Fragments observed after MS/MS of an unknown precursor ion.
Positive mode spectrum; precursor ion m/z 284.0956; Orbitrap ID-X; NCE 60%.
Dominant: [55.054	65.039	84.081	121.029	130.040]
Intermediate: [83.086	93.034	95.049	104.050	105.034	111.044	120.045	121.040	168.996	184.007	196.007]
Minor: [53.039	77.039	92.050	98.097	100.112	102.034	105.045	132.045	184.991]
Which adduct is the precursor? [M+H]+
Elemental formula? C13H17NO4S
SMILES: CC1CCCCN1S(=O)(=O)c1ccccc1C(=O)O
